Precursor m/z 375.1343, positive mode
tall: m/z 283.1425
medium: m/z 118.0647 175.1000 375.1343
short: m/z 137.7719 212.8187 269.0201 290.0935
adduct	[M+Na]+
candidate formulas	C17H24N2O4S (-1.7 ppm), C16H29ClO4S (-6.9 ppm), C15H21FN6OS (-8.7 ppm); 70 CHNOPSFCl formulas within 10 ppm
formula	C17H24N2O4S
fragments	283.1425 C15H20N2NaO2+; 175.1000 C11H13NO+; 118.0647 C8H8N+
groups	amide; sulfonamide; benzene ring; pyrrolidine
smiles	CCOc1ccc(C2CCCN2C(=O)CN2CCCS2(=O)=O)cc1
instrument	Bruker timsTOF Pro 2
collision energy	40 eV
ccs	191.7
